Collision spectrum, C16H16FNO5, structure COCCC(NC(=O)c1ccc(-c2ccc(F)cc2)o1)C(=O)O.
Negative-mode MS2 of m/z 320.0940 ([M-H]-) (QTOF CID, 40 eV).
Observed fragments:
95.0291 4
119.0299 13
132.0371 3
137.0415 3
141.0347 19
160.0323 32
161.0405 100
162.0360 10
163.0564 7
187.0193 25
188.0286 2
189.0356 13
217.0541 4
276.1057 8
